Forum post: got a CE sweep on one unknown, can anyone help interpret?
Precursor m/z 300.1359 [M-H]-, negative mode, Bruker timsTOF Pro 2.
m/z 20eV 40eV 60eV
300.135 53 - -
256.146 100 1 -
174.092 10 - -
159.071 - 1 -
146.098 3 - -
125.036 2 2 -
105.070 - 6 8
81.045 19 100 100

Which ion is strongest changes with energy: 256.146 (C15H18N3O-) at the low end, 81.045 (C4H5N2-) at the high end.
Give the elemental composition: C16H19N3O3. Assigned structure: Cc1cc(C)cc(C(C)NC(=O)c2c(C(=O)O)cnn2C)c1.
